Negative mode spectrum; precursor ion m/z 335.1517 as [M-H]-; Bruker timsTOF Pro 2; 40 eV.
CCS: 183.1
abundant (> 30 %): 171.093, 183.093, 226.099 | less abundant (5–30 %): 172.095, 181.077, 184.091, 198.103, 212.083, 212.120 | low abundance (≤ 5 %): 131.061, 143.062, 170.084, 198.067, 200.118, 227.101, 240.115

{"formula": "C19H20N4O2", "fragments": "226.099 C13H12N3O-; 212.083 C12H10N3O-; 198.103 C12H12N3-; 183.093 C12H11N2-; 171.093 C11H11N2-", "groups": "amide; benzene ring; pyrrolidine; imidazole", "smiles": "Cc1ccc2[nH]c(C3CCCN3C(=O)c3cc(C4CC4)no3)nc2c1"}
